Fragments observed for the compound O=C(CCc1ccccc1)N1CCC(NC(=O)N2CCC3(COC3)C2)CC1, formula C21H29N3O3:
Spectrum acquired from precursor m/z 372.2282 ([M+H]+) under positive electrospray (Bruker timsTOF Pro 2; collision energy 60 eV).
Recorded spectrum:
65.040;0.02 <C5H5+>, 67.054;0.05 <C5H7+>,
69.070;0.04 <C5H9+>, 77.039;0.20 <C6H5+>,
79.054;0.20 <C6H7+>, 82.066;0.05 <C5H8N+>,
84.081;0.58 <C5H10N+>, 91.055;0.43 <C7H7+>,
97.064;0.03 <C6H9O+>, 103.054;0.11 <C8H7+>,
105.071;1.00 <C8H9+>, 114.092;0.44 <C6H12NO+>,
127.088;0.37 <C6H11N2O+>
CCS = 193.3
